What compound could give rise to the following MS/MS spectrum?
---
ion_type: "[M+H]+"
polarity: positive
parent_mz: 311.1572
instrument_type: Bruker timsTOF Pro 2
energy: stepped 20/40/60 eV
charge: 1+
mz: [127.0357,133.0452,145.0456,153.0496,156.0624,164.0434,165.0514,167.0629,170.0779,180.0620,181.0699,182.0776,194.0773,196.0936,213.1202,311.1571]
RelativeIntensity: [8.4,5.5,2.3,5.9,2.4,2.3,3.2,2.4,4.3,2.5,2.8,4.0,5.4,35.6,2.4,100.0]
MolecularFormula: C16H20F2N2O2
Deduced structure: CN1CCC(NC(=O)C2CCOC2)C1c1ccc(F)c(F)c1
What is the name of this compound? N-[2-(3,4-difluorophenyl)-1-methylpyrrolidin-3-yl]oxolane-3-carboxamide
